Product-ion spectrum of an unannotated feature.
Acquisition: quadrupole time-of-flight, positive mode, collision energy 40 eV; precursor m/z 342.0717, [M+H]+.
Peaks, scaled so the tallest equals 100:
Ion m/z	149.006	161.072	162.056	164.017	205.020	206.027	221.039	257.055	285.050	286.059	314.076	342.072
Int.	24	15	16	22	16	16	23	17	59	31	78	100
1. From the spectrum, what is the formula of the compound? C17H12FN3O2S
2. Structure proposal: O=C1COc2ccc(-c3csc(Nc4ccc(F)cc4)n3)cc2N1
3. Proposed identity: 6-{2-[(4-fluorophenyl)amino]-1,3-thiazol-4-yl}-3,4-dihydro-2H-1,4-benzoxazin-3-one
